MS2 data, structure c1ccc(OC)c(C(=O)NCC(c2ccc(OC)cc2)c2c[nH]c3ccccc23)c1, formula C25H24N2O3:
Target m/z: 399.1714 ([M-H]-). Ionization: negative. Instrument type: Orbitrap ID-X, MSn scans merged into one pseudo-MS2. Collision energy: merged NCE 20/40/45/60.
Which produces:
220.0757 100 C15H10NO-
399.1689 24 C25H23N2O3-
41.9980 13 CNO-
218.0601 8 C15H8NO-
150.0549 5 C8H8NO2-
192.0810 4 C14H10N-
190.0653 3 C14H8N-
